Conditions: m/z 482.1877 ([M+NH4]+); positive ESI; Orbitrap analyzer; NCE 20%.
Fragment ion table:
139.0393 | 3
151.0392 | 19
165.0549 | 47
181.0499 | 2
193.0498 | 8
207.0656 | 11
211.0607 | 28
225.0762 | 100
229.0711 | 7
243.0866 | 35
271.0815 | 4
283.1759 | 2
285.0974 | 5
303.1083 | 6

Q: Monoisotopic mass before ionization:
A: 464.1530
Q: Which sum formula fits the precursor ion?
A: C19H32NO13+
Q: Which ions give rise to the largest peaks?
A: 243.0866 C11H15O6+; 229.0711 C10H13O6+; 225.0762 C11H13O5+; 211.0607 C10H11O5+; 207.0656 C11H11O4+; 193.0498 C10H9O4+; 165.0549 C9H9O3+; 151.0392 C8H7O3+
Q: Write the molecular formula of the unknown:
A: C19H28O13
Q: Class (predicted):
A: Prenol lipids / Terpene glycosides
Q: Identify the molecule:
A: Diderroside
Q: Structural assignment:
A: COC(=O)C1=COC(OC2OC(CO)C(O)C(O)C2O)C(C(C)OC(C)=O)C1CC(=O)O
